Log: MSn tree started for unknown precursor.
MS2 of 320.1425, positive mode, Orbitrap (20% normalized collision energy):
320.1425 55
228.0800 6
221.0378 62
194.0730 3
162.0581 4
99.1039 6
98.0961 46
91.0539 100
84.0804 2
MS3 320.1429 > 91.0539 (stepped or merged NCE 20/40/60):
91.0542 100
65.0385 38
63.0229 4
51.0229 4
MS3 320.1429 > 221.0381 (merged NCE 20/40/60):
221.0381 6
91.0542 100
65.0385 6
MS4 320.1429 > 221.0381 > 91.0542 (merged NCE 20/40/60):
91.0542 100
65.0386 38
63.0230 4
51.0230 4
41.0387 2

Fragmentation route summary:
C16H22N3O2S+ -(C9H15N3O2S)-> C7H7+
C16H22N3O2S+ -(C6H13N)-> C10H9N2O2S+ -(C3H2N2O2S)-> C7H7+
ADDUCT	[M+H]+
FORMULA	C16H21N3O2S
SMILES	CC1CCCN(S(=O)(=O)c2cnn(Cc3ccccc3)c2)C1
